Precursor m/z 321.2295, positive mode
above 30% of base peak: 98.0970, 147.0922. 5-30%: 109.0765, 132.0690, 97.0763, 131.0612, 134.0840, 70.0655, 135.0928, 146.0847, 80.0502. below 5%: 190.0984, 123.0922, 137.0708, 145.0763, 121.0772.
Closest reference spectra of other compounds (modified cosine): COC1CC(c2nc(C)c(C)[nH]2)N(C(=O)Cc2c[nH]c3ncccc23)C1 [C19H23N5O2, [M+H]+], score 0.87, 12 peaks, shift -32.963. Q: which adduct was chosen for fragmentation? [M+H]+. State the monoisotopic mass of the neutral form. 320.2212. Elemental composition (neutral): C17H28N4O2. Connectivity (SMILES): CCN(CC(=O)N1CC(OC)CC1c1nc(C)c(C)[nH]1)C1CC1. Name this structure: 2-[cyclopropyl(ethyl)amino]-1-[(2S,4R)-2-(4,5-dimethyl-1H-imidazol-2-yl)-4-methoxypyrrolidin-1-yl]ethan-1-one. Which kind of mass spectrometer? Bruker timsTOF Pro 2. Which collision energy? 60 eV. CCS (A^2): 176.4.
